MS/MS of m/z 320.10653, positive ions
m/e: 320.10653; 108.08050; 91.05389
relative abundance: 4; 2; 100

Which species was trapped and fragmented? [M+H]+
Composition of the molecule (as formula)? C15H17N3O3S
Label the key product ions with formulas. 91.05389 C7H7+
SMILES: O=C(CN1C(=O)NC2(CCSC2)C1=O)NCc1ccccc1
MS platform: Orbitrap ID-X
CE: NCE 20
